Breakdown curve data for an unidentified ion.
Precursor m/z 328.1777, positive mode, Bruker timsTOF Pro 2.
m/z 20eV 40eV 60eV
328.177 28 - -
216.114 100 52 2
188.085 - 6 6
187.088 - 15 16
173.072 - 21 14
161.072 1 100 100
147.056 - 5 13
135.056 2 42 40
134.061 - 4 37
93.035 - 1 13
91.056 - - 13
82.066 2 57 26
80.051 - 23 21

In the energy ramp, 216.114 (C12H14N3O+) starts as the base peak and 161.072 (C9H9N2O+) ends as it.
So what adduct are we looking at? [M+H]+. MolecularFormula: C17H21N5O2. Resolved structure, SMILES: CC(C)c1noc(CN2CCN(c3nc4ccccc4o3)CC2)n1.
